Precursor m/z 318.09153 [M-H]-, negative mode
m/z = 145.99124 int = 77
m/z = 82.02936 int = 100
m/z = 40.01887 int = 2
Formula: C15H17N3O3S
Fragments: 145.99124 C4H4NO3S-, 82.02936 C4H4NO-
Groups: nitrile; sulfonamide; benzene ring
Smiles: CCCN(Cc1ccc(C#N)cc1)S(=O)(=O)Cc1ccno1
Instrument: Orbitrap ID-X
Collision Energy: NCE 20%
